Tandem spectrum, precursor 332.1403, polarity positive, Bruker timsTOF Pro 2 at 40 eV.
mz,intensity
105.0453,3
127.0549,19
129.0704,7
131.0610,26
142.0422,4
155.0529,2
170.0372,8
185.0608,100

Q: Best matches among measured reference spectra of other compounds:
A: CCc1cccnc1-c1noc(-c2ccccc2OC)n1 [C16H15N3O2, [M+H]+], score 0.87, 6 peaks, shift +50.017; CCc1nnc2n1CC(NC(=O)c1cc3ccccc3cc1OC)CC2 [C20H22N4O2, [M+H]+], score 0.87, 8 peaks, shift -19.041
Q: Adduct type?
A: [M+H]+
Q: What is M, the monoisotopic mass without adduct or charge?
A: 331.1321
Q: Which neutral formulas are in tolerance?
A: C20H17N3O2 (+2.9 ppm), C13H27Cl2NO4 (+4.0 ppm), C10H15F2N9O2 (+4.1 ppm), C13H14FN9O (+7.5 ppm), C13H22FN5S2 (+8.9 ppm); 54 CHNOPSFCl formulas within 10 ppm
Q: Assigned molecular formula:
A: C20H17N3O2
Q: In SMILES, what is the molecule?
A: COc1cc2ccccc2cc1C(=O)NCc1cn2ccccc2n1
